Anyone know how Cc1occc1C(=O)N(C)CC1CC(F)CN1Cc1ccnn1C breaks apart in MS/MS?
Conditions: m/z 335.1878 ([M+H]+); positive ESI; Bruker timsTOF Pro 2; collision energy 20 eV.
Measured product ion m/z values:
95.061 559 C5H7N2+
109.029 29 C6H5O2+
196.126 118 C10H15FN3+
203.082 108 C11H11N2O2+
205.099 24 C11H13N2O2+
210.093 21 C11H13FNO2+
239.120 36 C12H16FN2O2+
253.136 58 C13H18FN2O2+
304.146 87 C16H19FN3O2+
335.189 999 C17H24FN4O2+
CCS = 173.8
